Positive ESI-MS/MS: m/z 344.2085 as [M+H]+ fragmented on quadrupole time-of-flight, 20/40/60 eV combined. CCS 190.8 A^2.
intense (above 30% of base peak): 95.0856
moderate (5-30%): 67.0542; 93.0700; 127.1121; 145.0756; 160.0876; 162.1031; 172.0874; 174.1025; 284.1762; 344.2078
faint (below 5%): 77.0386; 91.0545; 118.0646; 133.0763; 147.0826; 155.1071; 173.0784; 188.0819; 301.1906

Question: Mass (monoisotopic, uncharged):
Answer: 343.2008
Question: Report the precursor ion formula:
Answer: C18H26N5O2+
Question: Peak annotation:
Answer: 95.0856 C7H11+; 93.0700 C7H9+; 67.0542 C5H7+
Question: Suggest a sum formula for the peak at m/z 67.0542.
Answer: C5H7+
Question: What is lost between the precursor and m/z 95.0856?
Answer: C11H15N5O2
Question: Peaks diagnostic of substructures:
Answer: 77.0386 = phenyl
Question: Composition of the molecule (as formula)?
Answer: C18H25N5O2
Question: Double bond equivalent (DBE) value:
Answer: 9
Question: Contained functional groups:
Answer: amide, methoxy, benzene ring
Question: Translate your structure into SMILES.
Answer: COCCC1(C(=O)Nc2ccc(C)c(-n3nnnc3C)c2)CCCC1
